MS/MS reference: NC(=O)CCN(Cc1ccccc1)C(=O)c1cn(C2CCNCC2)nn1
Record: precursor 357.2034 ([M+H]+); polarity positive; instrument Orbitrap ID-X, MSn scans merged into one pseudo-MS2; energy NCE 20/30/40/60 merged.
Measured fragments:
intense (> 30 %):
65.0385 [C5H5+], 84.0804 [C5H10N+], 91.0540 [C7H7+]
moderate (5–30 %):
55.0540 [C4H7+], 56.0492 [C3H6N+], 215.0926 [C11H11N4O+], 219.1127, 257.1030 [C13H13N4O2+], 274.1297 [C13H16N5O2+], 340.1764 [C18H22N5O2+], 357.2025 [C18H25N6O2+]
faint (≤ 5 %):
298.1662 [C16H20N5O+]
